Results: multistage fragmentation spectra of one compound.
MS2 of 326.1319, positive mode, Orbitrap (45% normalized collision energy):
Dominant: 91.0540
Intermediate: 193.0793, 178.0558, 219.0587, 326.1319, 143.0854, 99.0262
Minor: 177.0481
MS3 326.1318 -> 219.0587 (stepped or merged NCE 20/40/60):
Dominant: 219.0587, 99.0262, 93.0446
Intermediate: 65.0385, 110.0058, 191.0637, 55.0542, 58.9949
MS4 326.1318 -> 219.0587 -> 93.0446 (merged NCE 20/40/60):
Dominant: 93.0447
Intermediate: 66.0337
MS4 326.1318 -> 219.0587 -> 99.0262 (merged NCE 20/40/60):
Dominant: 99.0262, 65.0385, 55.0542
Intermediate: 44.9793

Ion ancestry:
C18H20N3OS+ -(C7H9N)-> C11H11N2OS+
Adduct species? [M+H]+
MolecularFormula: C18H19N3OS
What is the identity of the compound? N-BENZYL-4-(PROPAN-2-YL)-2-(1H-PYRROL-1-YL)-1,3-THIAZOLE-5-CARBOXAMIDE
Molecular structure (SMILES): CC(C)c1nc(-n2cccc2)sc1C(=O)NCc1ccccc1
